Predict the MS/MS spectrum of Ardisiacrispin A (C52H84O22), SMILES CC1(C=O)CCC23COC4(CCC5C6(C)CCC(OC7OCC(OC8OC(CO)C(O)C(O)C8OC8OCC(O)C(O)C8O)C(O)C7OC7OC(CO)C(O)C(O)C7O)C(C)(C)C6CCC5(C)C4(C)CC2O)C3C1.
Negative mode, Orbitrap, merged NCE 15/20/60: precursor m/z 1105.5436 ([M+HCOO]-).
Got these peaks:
HIGH at m/z 71.0132 [C3H3O2-],101.0237 [C4H5O3-],85.0288 [C4H5O2-],113.0237 [C5H5O3-].
MID at m/z 73.0288 [C3H5O2-],89.0237 [C3H5O3-],59.0132 [C2H3O2-],131.0342 [C5H7O4-],83.0131 [C4H3O2-],95.0131 [C5H3O2-],99.0081 [C4H3O3-],87.0080 [C3H3O3-].
